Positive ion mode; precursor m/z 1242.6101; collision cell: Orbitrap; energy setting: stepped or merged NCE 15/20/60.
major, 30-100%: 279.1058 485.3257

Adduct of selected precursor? [M+NH4]+
Composition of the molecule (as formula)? C57H92O28
Compound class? Lipids and lipid-like molecules > Prenol lipids > Terpene glycosides
Origin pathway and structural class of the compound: Terpenoids; Triterpenoids
Detected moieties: ester, alcohol, glycoside
Structure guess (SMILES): CC1OC(OC2C(OC(=O)C34CCC(C)(C)CC3C3=CCC5C6(C)CC(O)C(OC7OC(CO)C(O)C(O)C7O)C(C)(CO)C6C(O)CC5(C)C3(C)CC4O)OCC(O)C2O)C(O)C(O)C1OC1OCC(O)C(OC2OCC(O)(CO)C2O)C1O
Known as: Butyroside B
Reported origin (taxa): Diploknema butyracea
